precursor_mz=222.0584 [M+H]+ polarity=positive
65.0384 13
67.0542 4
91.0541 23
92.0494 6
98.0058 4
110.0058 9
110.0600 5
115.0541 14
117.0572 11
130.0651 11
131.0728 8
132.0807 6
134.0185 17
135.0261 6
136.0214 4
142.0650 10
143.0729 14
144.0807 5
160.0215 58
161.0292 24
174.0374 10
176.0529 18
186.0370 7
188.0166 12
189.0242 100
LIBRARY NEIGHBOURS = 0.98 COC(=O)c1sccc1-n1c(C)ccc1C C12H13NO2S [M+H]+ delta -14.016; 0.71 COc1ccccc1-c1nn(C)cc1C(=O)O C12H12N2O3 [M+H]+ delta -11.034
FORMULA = C11H11NO2S
FRAGMENTS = 189.0242 C10H7NOS+, 176.0529 C10H10NS+, 161.0292 C9H7NS+, 160.0215 C9H6NS+, 65.0384 C5H5+
SMILES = Cc1ccc(C)n1-c1ccsc1C(=O)O
NAME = 3-(2,5-dimethyl-1H-pyrrol-1-yl)thiophene-2-carboxylic acid
INSTRUMENT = Orbitrap ID-X
COLLISION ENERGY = NCE 60%
